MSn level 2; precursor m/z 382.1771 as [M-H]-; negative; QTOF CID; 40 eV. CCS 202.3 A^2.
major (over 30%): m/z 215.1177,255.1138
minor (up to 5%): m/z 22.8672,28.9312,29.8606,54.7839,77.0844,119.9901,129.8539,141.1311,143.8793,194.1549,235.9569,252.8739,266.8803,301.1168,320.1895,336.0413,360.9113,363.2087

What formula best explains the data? C21H25N3O4. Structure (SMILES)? CC(=O)N1CCC(C(=O)N2CCCC3C(=O)N(Cc4ccccc4)C(=O)C32)C1.
